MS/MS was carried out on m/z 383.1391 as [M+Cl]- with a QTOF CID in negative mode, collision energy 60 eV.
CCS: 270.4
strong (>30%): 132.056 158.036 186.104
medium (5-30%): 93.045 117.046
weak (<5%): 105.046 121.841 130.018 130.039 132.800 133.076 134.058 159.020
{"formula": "C19H20N6O", "smiles": "O=C(Nc1ccc2nccn2c1)N1Cc2cccnc2N2CCCC2C1"}
